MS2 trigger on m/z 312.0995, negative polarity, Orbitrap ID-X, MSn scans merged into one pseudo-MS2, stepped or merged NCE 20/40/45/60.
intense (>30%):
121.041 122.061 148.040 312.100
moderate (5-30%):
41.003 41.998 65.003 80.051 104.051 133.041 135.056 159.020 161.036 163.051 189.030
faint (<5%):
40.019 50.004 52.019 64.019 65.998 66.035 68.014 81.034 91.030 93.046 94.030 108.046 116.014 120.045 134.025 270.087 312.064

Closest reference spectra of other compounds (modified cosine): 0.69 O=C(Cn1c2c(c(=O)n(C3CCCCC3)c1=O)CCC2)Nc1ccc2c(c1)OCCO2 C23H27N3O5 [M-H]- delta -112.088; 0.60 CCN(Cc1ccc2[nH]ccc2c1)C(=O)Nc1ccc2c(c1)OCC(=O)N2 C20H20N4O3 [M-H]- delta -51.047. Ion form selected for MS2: [M-H]-. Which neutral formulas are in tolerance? C16H15N3O4 (+1.7 ppm), C14H17F2N3OS (+2.4 ppm), C17H11N7 (-2.6 ppm); 22 CHNOPSFCl formulas within 5 ppm. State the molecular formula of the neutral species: C16H15N3O4. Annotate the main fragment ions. 189.030 C9H5N2O3-; 163.051 C8H7N2O2-; 148.040 C8H6NO2-; 122.061 C7H8NO-; 121.041 C6H5N2O-. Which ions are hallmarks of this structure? 41.998 = cyanate. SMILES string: Cc1cc(C)c(C(=O)Nc2ccc3c(c2)NC(=O)CO3)c(=O)[nH]1.
